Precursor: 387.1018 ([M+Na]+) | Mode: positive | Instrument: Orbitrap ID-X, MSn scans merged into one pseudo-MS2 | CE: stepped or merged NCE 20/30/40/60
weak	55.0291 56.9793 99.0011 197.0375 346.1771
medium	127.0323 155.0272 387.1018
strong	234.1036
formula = C17H21ClN4OS
fragments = 234.1036 C10H17N3NaS+; 127.0323 C5H7N2S+; 55.0291 C2H3N2+
rdbe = 9
smiles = Cc1nc(CN2CCCN(C(=O)Nc3cccc(Cl)c3)CC2)cs1
